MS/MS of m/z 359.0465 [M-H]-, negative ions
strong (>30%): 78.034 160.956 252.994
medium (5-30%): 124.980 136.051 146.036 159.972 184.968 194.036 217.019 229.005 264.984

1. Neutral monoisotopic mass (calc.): 360.0545
2. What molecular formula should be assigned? C17H14Cl2N4O
3. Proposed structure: Cc1nn(-c2ccc(Cl)c(Cl)c2)c(NC(=O)c2cccnc2)c1C
4. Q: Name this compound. N-[1-(3,4-dichlorophenyl)-3,4-dimethyl-1H-pyrazol-5-yl]pyridine-3-carboxamide
5. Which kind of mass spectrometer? Bruker timsTOF Pro 2
6. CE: 60 eV
7. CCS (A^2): 184.3
